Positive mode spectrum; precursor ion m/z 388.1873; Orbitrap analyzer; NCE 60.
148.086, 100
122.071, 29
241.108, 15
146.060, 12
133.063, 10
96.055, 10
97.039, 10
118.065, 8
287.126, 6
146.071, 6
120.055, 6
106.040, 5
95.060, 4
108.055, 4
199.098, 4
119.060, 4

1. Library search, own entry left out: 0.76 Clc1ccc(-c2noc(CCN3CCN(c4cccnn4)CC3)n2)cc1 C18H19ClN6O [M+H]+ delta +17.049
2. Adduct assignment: [M+H]+
3. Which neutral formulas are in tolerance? C15H28F3N3O3S (-0.8 ppm), C21H21N7O (-1.9 ppm), C18H30NO6P (-2.7 ppm); 40 CHNOPSFCl formulas within 5 ppm
4. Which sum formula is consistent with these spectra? C21H21N7O
5. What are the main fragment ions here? 241.108 C13H13N4O+; 148.086 C8H10N3+; 146.060 C9H8NO+; 133.063 C7H7N3+; 122.071 C6H8N3+
6. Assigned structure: O=C(c1ccc(N2CCN(c3ncccn3)CC2)nn1)N1CCc2ccccc21
7. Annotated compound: 1-{6-[4-(PYRIMIDIN-2-YL)PIPERAZIN-1-YL]PYRIDAZINE-3-CARBONYL}-2,3-DIHYDRO-1H-INDOLE
